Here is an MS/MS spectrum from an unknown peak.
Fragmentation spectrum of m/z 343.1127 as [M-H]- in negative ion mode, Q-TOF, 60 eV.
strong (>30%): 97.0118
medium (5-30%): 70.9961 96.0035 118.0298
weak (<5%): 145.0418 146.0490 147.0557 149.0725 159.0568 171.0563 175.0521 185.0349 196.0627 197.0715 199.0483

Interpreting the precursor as [M-H]- gives M = 343.1127 + 1.0073, i.e. 344.1200 Da.
82 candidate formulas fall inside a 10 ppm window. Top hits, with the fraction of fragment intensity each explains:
C18H20N2O3S +1.5 ppm, 100%
C13H15F3N6O2 -2.6 ppm, 99%
C14H19F2N4O2P -4.0 ppm, 100%
Equal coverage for C18H20N2O3S and C14H19F2N4O2P in the MS/MS; the formula we report is C18H20N2O3S (+1.5 ppm, RDBE 10).
Fragment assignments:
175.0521 C9H7N2O2-, loss of C9H12OS
159.0568 C9H7N2O-, loss of C9H12O2S
118.0298 C7H4NO-, loss of C11H15NO2S
97.0118 C5H5S-, loss of C13H14N2O3
96.0035 C5H4S-, loss of C13H15N2O3
Interpreted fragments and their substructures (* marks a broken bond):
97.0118 *c1sccc1C
96.0035 *c1sccc1C
Verdict: Cc1ccsc1C(=O)Nc1cccc(C(=O)N2CCCC(O)C2)c1 (formula C18H20N2O3S).
